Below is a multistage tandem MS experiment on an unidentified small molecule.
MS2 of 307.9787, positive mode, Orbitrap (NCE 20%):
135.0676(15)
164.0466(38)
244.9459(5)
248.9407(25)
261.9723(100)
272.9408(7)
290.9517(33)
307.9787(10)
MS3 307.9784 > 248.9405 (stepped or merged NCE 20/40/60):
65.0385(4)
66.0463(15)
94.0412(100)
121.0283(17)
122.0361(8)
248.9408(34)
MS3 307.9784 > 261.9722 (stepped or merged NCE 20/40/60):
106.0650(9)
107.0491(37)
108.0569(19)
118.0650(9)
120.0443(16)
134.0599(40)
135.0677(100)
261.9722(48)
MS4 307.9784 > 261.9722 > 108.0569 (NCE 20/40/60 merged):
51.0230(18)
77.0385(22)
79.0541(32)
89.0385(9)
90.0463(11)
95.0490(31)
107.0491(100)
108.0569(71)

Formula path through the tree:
C9H11INO3+ -(C2H5NO)-> C7H6IO2+
C9H11INO3+ -(CH2O2)-> C8H9INO+ -(CHIN)-> C7H8O+
Which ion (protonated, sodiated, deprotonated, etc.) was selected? [M+H]+. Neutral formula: C9H10INO3. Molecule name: 3-Iodo-L-tyrosine. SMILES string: C(c1ccc(O)c(I)c1)C(N)C(=O)O. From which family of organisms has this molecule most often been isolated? Hominidae.
